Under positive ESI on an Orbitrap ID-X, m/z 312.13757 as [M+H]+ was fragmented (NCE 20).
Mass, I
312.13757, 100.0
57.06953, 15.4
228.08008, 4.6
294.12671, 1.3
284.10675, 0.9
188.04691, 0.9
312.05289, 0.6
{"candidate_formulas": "C14H21N3O3S (-0.2 ppm), C17H17F4N (+1.9 ppm), C9H22ClN7OS (+2.5 ppm), C15H14FN7 (+2.6 ppm); 16 CHNOPSFCl formulas within 5 ppm", "formula": "C14H21N3O3S", "smiles": "CCOC(=O)N1CCc2nc(NC(=O)C(C)(C)C)sc2C1"}
